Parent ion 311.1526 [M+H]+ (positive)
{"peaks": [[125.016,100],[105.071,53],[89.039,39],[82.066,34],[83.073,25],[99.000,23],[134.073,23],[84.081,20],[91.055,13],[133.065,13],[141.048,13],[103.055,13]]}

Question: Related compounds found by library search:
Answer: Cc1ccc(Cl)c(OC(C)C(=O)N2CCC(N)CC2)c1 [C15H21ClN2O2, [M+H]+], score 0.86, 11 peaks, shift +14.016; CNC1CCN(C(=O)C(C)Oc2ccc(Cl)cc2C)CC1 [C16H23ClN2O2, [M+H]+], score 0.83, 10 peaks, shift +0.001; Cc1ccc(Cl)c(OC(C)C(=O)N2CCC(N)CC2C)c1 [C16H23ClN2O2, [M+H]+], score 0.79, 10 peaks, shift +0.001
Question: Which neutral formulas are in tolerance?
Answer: C16H23ClN2O2 (+1.7 ppm), C14H27FO2S2 (+5.4 ppm), C8H20FN8O2P (+7.2 ppm), C13H23FO7 (+8.2 ppm), C17H26OS2 (+9.1 ppm); 32 CHNOPSFCl formulas within 10 ppm
Question: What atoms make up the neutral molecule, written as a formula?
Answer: C16H23ClN2O2
Question: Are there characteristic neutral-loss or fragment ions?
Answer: 125.016 = chlorobenzyl, 84.081 = tetrahydropyridinium (piperidine type)
Question: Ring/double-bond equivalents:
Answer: 6
Question: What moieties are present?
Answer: amide; secondary amine; benzene ring; piperidine; aryl chloride
Question: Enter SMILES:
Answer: CNC1CCN(C(=O)C(C)Oc2cc(C)ccc2Cl)CC1
Question: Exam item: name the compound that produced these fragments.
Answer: 2-(2-chloro-5-methylphenoxy)-1-[4-(methylamino)piperidin-1-yl]propan-1-one
Question: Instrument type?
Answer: Bruker timsTOF Pro 2
Question: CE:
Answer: 60 eV
Question: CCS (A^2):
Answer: 169.3
